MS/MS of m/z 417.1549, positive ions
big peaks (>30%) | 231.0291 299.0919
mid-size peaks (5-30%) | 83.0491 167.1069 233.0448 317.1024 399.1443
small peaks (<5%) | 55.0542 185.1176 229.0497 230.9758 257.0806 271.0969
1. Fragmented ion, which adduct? [M+H]+
2. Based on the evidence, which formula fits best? C22H24O8
3. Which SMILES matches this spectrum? c12ccc(=O)oc1c(OCC(OC(=O)C(C)=CC)C(C)(C)O)c1occc1c2OC
4. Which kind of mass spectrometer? Orbitrap ID-X
5. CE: NCE 15%
